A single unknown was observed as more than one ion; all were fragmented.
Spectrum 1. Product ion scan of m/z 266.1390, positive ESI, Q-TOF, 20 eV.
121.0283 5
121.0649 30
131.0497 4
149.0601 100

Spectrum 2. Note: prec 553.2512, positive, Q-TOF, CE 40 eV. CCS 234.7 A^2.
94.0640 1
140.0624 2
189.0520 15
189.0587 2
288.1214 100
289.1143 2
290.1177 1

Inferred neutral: 265.1317 from 266.1390 as [M+H]+, 265.1310 from 553.2512 as [2M+Na]+
- what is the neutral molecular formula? C14H19NO4
- Give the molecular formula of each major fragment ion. from the [2M+Na]+ precursor, 288.1214 C14H19NNaO4+
- Translate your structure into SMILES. O=C(O)C(NC(=O)c1ccccc1OCC)C(C)C
